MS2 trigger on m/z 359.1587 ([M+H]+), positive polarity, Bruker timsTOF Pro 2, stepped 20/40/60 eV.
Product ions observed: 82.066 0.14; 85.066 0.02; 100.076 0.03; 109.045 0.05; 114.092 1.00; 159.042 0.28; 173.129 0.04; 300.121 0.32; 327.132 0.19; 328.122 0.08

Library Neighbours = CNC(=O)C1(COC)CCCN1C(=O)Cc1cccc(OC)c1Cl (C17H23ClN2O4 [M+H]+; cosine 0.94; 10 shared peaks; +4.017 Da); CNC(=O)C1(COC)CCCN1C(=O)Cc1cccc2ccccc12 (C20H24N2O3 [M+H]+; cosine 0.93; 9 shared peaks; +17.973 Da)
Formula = C17H21F3N2O3
Precursor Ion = C17H22F3N2O3+
Fragments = 327.132 C16H18F3N2O2+, 300.121 C15H17F3NO2+, 173.129 C8H17N2O2+, 159.042 C8H6F3+, 114.092 C6H12NO+, 82.066 C5H8N+
Smiles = FC(F)(F)c1ccccc1CC(=O)N1CCCC1(COC)C(=O)NC
Name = 2-(methoxymethyl)-N-methyl-1-{2-[2-(trifluoromethyl)phenyl]acetyl}pyrrolidine-2-carboxamide
